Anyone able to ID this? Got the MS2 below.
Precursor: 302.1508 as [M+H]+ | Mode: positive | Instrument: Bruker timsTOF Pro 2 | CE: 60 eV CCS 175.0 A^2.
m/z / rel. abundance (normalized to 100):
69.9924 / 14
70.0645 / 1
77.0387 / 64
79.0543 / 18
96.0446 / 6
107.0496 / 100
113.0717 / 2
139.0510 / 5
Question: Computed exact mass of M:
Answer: 301.1426
Question: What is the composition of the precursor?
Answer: C16H20N3O3+
Question: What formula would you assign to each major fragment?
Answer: 139.0510 C6H7N2O2+, 107.0496 C7H7O+, 96.0446 C5H6NO+, 79.0543 C6H7+, 77.0387 C6H5+
Question: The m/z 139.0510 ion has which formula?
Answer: C6H7N2O2+
Question: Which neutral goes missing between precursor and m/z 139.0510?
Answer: C10H13NO
Question: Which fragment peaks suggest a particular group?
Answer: 77.0387 = phenyl
Question: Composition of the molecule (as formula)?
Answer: C16H19N3O3
Question: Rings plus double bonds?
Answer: 9
Question: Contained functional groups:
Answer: phenol; urea; benzene ring
Question: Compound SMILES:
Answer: Cc1nc(NC(=O)N(Cc2cccc(O)c2)C2CC2)oc1C
